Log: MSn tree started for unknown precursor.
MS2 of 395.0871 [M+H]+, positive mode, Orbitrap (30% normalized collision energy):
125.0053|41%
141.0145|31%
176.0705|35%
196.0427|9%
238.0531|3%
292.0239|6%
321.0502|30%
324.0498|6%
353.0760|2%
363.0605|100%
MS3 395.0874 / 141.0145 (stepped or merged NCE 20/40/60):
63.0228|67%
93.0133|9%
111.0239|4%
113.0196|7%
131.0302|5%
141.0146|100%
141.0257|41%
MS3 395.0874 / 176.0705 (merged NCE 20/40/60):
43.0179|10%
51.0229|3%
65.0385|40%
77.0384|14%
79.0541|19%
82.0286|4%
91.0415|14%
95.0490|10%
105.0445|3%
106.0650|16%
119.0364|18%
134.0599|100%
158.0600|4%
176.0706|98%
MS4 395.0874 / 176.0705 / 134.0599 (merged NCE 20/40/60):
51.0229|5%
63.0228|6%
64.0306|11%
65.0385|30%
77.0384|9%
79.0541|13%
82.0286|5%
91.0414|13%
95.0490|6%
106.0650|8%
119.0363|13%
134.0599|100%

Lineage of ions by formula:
C18H17F2N2O4S+, minus C11H14N2O3S gives C7H3F2O+
FORMULA: C18H16F2N2O4S
SMILES: COC(=O)c1c(NC(=O)c2c(F)cccc2F)sc2c1CCN(C(C)=O)C2
